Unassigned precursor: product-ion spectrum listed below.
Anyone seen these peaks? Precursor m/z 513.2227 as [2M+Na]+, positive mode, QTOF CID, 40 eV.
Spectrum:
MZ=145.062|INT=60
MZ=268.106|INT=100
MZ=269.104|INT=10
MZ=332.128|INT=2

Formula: C13H15N3O2
Groups: methoxy, benzene ring
Smiles: COc1ccc(OCc2nnc3n2CCC3)cc1
